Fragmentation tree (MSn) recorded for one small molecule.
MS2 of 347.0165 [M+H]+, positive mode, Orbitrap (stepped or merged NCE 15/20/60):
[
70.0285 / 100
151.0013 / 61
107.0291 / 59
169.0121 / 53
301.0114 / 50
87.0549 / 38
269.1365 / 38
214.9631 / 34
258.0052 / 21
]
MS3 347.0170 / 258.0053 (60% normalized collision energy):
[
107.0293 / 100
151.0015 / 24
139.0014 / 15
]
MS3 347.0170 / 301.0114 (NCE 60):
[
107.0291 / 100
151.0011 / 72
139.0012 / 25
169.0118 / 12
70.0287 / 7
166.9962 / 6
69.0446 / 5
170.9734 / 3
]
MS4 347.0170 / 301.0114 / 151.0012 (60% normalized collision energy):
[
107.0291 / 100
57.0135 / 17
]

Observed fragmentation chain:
C12H12FN2O5S2+, minus C2H3NO3 gives C10H9FNO2S2+
C12H12FN2O5S2+, minus CH2O2 gives C11H10FN2O3S2+, minus C3H6N2O3S gives C8H4FS+
formula	C12H11FN2O5S2
smiles	NC(=O)CC(NS(=O)(=O)c1cc2cc(F)ccc2s1)C(=O)O
